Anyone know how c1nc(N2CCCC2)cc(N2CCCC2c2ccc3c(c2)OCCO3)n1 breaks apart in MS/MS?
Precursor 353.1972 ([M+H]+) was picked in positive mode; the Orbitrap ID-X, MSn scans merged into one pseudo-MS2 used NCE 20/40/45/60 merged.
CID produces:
177.1135 100
217.1448 83
189.0910 62
89.0385 58
174.0676 56
90.0463 54
118.0412 45
91.0542 37
